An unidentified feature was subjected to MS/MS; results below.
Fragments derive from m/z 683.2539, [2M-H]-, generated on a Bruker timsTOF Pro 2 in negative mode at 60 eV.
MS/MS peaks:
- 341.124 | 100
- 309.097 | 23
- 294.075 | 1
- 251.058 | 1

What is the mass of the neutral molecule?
342.1304
What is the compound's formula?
C15H17F3N4O2
What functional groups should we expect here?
amide, methoxy, benzene ring, trifluoromethyl
Deduced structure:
COC(C)(C)C(=O)Nc1cc(-c2n[nH]c(C)n2)cc(C(F)(F)F)c1
